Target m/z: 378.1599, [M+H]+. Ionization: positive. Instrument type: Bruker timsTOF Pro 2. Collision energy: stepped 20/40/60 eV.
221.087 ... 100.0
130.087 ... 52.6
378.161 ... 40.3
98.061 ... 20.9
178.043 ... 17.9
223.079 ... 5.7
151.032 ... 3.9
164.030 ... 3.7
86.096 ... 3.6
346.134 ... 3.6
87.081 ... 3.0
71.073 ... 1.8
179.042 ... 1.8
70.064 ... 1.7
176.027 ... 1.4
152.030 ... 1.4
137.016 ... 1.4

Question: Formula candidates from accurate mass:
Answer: C17H23N5O3S (+1.2 ppm), C15H25F5NO2P (-4.5 ppm), C13H23N5O8 (-5.4 ppm), C11H28ClN5O5S (+7.0 ppm); 93 CHNOPSFCl formulas within 10 ppm
Question: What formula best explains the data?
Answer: C17H23N5O3S
Question: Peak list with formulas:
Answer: 221.087 C10H13N4S+, 130.087 C6H12NO2+, 98.061 C5H8NO+
Question: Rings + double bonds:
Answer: 9
Question: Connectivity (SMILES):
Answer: COC(=O)NC(C(=O)N1CCN(c2nc3cccnc3s2)CC1)C(C)C
